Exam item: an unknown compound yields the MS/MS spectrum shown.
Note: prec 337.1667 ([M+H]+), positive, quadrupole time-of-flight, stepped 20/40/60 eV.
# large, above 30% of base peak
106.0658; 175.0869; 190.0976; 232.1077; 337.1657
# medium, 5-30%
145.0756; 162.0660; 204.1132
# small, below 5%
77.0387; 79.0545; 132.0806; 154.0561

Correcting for [M+H]+, the parent compound comes out at 337.1667 - 1.0073 = 336.1594 Da.
Accurate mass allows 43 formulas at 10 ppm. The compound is C19H20N4O2 (+2.4 ppm, 12 rings plus double bonds).
Top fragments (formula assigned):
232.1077 C12H14N3O2+, loss of C7H7N
204.1132 C11H14N3O+, loss of C8H7NO
190.0976 C10H12N3O+, loss of C9H9NO
162.0660 C8H8N3O+, loss of C11H13NO
106.0658 C7H8N+, loss of C12H13N3O2
79.0545 C6H7+, loss of C13H14N4O2
77.0387 C6H5+, loss of C13H16N4O2; phenyl
Likely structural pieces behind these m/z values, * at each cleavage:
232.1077 *Cc1nc(-c2c3n(c(C)cc2=O)CCC3)no1
190.0976 *c1noc(CCNc2ccccc2)n1
106.0658 *CNc1ccccc1
79.0545 *c1ccccc1
Identified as Cc1cc(=O)c(-c2noc(CCNc3ccccc3)n2)c2n1CCC2 (molecular formula C19H20N4O2).
